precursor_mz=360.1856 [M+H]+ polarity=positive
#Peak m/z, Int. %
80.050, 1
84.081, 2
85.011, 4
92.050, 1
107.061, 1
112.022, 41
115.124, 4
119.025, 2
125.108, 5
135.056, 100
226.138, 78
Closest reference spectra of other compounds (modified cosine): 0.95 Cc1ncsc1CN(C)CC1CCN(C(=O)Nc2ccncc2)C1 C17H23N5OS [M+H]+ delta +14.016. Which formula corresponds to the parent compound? C18H25N5OS. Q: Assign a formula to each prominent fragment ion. 226.138 C11H20N3S+; 135.056 C7H7N2O+; 125.108 C7H13N2+; 115.124 C6H15N2+; 112.022 C5H6NS+. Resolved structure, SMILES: C(=O)(Nc1ccc(C)nc1)N1CCC(CN(C)Cc2scnc2C)C1. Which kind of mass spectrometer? Bruker timsTOF Pro 2. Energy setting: 20/40/60 eV combined. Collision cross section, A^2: 182.7.
